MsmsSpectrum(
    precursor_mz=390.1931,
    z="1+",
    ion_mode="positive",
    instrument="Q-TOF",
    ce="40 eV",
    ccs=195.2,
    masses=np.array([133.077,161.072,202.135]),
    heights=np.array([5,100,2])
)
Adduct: [M+H]+
Formula: C22H23N5O2
Fragments: 161.072 C9H9N2O+, 133.077 C8H9N2+
Rdbe: 14
Smiles: Cn1c(=O)n(CC(=O)N2CCN(Cc3ccc(C#N)cc3)CC2)c2ccccc21
